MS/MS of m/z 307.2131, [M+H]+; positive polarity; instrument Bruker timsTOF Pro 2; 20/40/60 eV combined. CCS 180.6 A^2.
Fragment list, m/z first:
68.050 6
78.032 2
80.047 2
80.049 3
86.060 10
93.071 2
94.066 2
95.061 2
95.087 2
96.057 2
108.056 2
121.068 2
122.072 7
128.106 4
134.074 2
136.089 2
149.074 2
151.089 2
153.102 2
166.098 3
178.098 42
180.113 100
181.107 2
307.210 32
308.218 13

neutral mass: 306.2056
precursor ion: C16H27N4O2+
fragments: 180.113 C9H14N3O+, 178.098 C9H12N3O+, 86.060 C4H8NO+
formula: C16H26N4O2
rdbe: 6
groups: alcohol; secondary amine; morpholine; pyrimidine
smiles: OC1(CNCc2cnc(N3CCOCC3)nc2)CCCCC1
